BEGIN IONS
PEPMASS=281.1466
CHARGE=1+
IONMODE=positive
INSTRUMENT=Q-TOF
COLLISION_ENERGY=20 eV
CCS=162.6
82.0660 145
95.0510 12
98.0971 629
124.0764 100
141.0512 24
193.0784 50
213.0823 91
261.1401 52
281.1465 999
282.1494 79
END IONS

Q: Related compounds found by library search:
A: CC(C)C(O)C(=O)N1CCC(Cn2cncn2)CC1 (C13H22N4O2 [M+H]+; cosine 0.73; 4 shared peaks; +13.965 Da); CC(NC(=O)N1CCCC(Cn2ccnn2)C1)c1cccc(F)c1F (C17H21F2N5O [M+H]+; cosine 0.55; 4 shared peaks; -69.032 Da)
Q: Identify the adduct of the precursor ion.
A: [M+H-CH3OH]+
Q: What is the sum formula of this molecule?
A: C16H22F2N2O2
Q: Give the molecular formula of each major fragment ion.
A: 124.0764 C7H10NO+, 98.0971 C6H12N+, 82.0660 C5H8N+
Q: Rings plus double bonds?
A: 6
Q: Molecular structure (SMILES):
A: C(=O)(NC(c1ccccc1)C(F)F)N1CCC(C)(OC)CC1
